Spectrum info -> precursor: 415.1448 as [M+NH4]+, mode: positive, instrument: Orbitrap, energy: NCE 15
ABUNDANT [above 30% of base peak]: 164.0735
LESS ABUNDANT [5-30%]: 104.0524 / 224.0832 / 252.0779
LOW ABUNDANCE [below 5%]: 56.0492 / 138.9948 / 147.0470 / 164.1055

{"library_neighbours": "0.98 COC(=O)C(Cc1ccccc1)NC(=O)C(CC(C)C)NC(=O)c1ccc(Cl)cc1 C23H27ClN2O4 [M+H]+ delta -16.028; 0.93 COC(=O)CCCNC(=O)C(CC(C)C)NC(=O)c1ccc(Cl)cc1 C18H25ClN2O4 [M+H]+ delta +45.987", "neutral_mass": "397.1096", "formula": "C20H19N3O4S", "precursor_ion": "C20H23N4O4S+"}
